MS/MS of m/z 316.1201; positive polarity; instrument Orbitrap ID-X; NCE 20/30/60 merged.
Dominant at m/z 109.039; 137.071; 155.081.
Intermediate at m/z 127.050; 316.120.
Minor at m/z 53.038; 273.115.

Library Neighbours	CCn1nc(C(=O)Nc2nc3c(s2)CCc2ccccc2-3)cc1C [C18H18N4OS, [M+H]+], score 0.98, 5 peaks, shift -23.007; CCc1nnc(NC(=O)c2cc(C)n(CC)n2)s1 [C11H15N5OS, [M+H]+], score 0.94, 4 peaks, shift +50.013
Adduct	[M+H]+
Formula	C15H14FN5O2
Rdbe	11
Smiles	c1(NC(=O)c2cc(C)n(CC)n2)nnc(-c2ccc(F)cc2)o1
